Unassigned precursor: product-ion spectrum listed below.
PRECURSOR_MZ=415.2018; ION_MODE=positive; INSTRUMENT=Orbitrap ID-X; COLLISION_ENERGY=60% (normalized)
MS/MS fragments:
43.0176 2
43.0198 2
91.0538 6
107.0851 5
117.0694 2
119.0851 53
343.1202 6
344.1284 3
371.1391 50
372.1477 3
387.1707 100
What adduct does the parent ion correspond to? [M]+
Which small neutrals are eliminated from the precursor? C2H4 (ethylene) to 387.1707
Elemental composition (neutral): C26H27N2O3+
Which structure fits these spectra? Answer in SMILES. CCOC(=O)c1ccccc1-c1c2ccc(=[N+](C)C)cc-2oc2cc(N(C)C)ccc12
Known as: tetramethylrhodamine ethyl ester(1+)
